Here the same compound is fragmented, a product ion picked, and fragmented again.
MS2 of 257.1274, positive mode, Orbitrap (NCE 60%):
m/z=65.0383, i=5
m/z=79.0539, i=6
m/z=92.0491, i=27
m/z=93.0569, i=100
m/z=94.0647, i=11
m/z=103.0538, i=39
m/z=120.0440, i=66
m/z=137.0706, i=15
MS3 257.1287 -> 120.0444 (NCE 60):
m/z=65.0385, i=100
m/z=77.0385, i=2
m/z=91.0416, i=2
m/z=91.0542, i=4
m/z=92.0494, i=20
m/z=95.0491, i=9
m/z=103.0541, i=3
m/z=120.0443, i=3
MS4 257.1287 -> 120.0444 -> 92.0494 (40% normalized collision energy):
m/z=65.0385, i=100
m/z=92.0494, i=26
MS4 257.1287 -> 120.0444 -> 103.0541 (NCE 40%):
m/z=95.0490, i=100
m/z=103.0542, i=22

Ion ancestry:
C15H17N2O2+ -(C8H11NO)-> C7H6NO+ -(CO)-> C6H6N+
Ion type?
[M+H]+
Based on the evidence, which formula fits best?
C15H16N2O2
Molecular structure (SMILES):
O=C(Cc1cccnc1)NC(CO)c1ccccc1
